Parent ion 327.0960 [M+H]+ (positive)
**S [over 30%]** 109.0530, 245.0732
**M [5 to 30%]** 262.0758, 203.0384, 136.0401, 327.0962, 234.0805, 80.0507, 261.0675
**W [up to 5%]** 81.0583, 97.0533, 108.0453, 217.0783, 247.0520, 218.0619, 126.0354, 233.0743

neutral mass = 326.0878
formula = C15H13F3N2O3
fragments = 262.0758 C13H11FN2O3+; 261.0675 C13H10FN2O3+; 81.0583 C5H7N+
smiles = Cn1cc(C(=O)Nc2ccc(F)cc2OCC(F)F)ccc1=O
instrument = Bruker timsTOF Pro 2
collision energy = 40 eV
ccs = 173.5
